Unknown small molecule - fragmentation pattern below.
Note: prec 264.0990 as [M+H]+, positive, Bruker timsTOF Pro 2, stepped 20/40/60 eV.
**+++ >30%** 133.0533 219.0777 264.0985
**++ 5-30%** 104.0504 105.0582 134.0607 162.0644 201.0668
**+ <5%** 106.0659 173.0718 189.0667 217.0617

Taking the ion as [M+H]+, the neutral mass is 264.0990 - 1.0073 = 263.0917 Da.
21 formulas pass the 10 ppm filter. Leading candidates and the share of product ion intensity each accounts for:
C9H14FN3O5 -0.1 ppm, 67%
C7H16F3N3O2S +0.7 ppm, 73%
C12H13N3O4 +4.2 ppm, 100%
C10H15F2N3OS +5.1 ppm, 88%
C7H14ClN7O2 +7.5 ppm, 91%
The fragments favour C12H13N3O4 (+4.2 ppm; RDBE 8).
Reading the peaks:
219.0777 C11H11N2O3+, loss of formamide (or NH3 + CO) (CH3NO)
201.0668 C11H9N2O2+, loss of CH5NO2
189.0667 C10H9N2O2+, loss of C2H5NO2
134.0607 C8H8NO+, loss of C4H6N2O3
133.0533 C8H7NO+, loss of C4H7N2O3
105.0582 C7H7N+, loss of C5H7N2O4
104.0504 C7H6N+, loss of C5H8N2O4
Matched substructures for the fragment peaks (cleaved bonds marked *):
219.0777 *C(CO)NC(=O)c1cc2nc(C)ccc2o1
201.0668 *CC(*)NC(=O)c1cc2nc(C)ccc2o1
189.0667 *C(*)NC(=O)c1cc2nc(C)ccc2o1
134.0607 *c1cc2nc(C)ccc2o1
Pretty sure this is Cc1ccc2oc(C(=O)NC(CO)C(N)=O)cc2n1 - formula checks out as C12H13N3O4.
